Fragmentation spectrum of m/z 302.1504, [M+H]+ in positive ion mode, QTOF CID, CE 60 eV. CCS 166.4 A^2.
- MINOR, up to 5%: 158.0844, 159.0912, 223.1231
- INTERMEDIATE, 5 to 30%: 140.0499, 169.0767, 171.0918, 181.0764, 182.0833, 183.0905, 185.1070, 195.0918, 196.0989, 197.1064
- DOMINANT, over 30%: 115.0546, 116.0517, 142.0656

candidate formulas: C16H19N3O3 (+1.6 ppm), C13H23ClF3NO (+3.6 ppm), C14H24NO4P (-3.9 ppm), C11H20ClN7O (+4.4 ppm), C9H24FN5OS2 (+8.3 ppm); 31 CHNOPSFCl formulas within 10 ppm
formula: C16H19N3O3
smiles: NC(=O)C1(O)CCCN(c2nc3ccccc3cc2CO)C1
